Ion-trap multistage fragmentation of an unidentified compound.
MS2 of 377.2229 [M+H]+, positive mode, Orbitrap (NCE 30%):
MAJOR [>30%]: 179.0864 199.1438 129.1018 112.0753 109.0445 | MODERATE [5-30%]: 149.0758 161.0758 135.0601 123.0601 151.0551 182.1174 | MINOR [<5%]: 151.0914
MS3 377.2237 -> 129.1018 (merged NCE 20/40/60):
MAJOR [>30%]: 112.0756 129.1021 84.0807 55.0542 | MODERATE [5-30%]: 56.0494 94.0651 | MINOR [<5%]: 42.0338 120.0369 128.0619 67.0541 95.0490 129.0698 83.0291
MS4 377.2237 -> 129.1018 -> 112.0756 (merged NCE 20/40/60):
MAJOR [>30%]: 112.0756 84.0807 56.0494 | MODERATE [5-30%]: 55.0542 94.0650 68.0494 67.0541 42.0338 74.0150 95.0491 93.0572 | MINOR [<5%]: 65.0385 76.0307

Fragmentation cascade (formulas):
C21H30FN2O3+ -(C15H17FO2)-> C6H13N2O+ -(H3N)-> C6H10NO+
1. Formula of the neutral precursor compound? C21H29FN2O3
2. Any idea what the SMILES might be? CC(C)C(=O)N1CCC(C(=O)NC2(c3ccc(F)cc3)CCOCC2)CC1
